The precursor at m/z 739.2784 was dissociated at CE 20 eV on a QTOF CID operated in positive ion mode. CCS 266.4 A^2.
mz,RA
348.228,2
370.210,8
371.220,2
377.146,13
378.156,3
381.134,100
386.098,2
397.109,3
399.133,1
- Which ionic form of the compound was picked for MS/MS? [2M+Na]+
- What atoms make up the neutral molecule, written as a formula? C18H19FN4O3
